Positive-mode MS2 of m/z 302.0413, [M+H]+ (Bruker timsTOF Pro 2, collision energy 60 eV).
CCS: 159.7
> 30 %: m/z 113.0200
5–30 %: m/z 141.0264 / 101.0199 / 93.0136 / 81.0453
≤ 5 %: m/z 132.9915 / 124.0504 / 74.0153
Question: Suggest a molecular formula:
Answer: C11H9F2N3O3S
Question: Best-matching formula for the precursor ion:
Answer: C11H10F2N3O3S+
Question: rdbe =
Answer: 8
Question: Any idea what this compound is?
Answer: N-(5-cyclopropyl-1,3,4-oxadiazol-2-yl)-2,3-difluorobenzene-1-sulfonamide
Question: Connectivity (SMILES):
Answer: O=S(=O)(Nc1nnc(C2CC2)o1)c1cccc(F)c1F
